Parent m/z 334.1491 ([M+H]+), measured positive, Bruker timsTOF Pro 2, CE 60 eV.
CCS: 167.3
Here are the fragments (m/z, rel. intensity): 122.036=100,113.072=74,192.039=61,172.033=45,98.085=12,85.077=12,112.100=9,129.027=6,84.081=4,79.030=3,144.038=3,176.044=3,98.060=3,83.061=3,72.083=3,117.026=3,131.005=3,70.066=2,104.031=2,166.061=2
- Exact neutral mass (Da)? 333.1413
- Best-matching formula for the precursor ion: C13H19F3N5O2+
- Top-ranked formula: C13H18F3N5O2
- Substructures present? amide, tertiary amine, pyrazole, trifluoromethyl
- Any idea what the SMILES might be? C1CCN(C(=O)C(=O)Nc2ccn(CC(F)(F)F)n2)CCN1C
